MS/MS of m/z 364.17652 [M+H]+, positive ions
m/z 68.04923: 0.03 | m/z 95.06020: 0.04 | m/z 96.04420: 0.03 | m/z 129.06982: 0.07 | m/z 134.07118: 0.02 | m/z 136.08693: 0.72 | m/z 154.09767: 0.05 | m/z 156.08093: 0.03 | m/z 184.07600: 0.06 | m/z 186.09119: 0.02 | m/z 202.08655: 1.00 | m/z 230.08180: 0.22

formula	C20H21N5O2
fragments	184.07600 C12H10NO+; 156.08093 C11H10N+; 136.08693 C7H10N3+; 95.06020 C5H7N2+
smiles	Cc1cccc(Oc2ccc(C(=O)NC3CCc4nnc(C)n4C3)nc2)c1
instrument	Orbitrap ID-X
collision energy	45% (normalized)
